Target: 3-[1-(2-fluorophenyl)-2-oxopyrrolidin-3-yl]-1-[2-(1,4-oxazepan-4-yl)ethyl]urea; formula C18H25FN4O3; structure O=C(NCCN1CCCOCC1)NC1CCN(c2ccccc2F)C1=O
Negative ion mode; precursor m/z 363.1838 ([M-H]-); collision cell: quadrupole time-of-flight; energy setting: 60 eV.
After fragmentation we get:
90.0346  223 [C6H4N-], 97.0042  97 [C3HN2O2-], 110.0412  999 [C6H5FN-], 116.0496  205 [C8H6N-], 117.0455  62, 128.0494  63 [C9H6N-], 146.0405  59 [C9H5FN-], 225.1125  469 [C13H13N4-]
CCS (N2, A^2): 186.4
